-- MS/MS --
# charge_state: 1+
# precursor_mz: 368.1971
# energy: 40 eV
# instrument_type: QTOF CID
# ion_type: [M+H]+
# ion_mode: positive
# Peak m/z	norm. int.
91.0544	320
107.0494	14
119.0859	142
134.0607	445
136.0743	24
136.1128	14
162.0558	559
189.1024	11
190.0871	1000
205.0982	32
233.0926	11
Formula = C21H25N3O3
Smiles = CC(CNC(=O)NCCCN1C(=O)COc2ccccc21)c1ccccc1
